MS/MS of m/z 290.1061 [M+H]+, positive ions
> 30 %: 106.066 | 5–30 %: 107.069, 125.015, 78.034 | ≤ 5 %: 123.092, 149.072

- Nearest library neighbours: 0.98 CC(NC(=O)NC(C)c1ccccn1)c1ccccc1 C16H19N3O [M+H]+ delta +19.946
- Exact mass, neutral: 289.0982
- Anyone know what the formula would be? C15H16ClN3O
- Which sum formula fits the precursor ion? C15H17ClN3O+
- Seeing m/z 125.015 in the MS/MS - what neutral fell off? C8H11N3O
- Key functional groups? urea, benzene ring, pyridine, aryl chloride
- Assigned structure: c1ccnc(C(C)NC(=O)NCc2ccc(Cl)cc2)c1
- Instrument: Bruker timsTOF Pro 2
- CE: 40 eV
- CCS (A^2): 167.3
